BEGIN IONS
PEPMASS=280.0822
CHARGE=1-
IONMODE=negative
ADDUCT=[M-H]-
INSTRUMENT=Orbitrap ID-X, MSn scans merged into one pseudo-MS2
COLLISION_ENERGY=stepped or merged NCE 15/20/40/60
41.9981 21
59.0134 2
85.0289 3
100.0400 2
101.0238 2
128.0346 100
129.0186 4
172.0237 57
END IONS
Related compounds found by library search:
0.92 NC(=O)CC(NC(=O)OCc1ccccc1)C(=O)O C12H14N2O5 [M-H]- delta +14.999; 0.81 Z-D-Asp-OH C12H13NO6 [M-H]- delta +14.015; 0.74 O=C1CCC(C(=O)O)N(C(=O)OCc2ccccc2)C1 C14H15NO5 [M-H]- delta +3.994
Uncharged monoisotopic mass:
281.0899
Suggest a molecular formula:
C13H15NO6
Key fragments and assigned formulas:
172.0237 C6H6NO5-, 129.0186 C5H5O4-, 128.0346 C5H6NO3-, 85.0289 C4H5O2-, 41.9981 CNO-
Which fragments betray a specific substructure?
59.0134 = acetate or sugar cross-ring ion; 41.9981 = cyanate
Chemical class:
Carboxylic acids and derivatives / Amino acids, peptides, and analogues
Present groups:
carboxylic acid; carbamate; benzene ring
Write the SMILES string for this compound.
c1ccccc1COC(=O)NC(CCC(=O)O)C(=O)O
Name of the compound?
N-[(Benzyloxy)carbonyl]glutamic acid
